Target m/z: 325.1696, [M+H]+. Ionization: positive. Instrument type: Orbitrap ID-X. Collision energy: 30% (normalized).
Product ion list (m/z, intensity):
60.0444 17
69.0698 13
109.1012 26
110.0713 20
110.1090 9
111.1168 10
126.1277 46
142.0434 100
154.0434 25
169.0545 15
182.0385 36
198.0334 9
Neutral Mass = 324.1620
Precursor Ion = C15H25N4O2S+
Fragments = 182.0385 C7H8N3OS+; 154.0434 C6H8N3S+; 142.0434 C5H8N3S+; 126.1277 C8H16N+; 109.1012 C8H13+
Formula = C15H24N4O2S
Rdbe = 6
Groups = amide
Smiles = CC1CCCC(NC(=O)C[S+]([O-])c2n[nH]c(C3CC3)n2)C1C
Name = 2-[(5-cyclopropyl-1H-1,2,4-triazol-3-yl)sulfinyl]-N-(2,3-dimethylcyclohexyl)acetamide
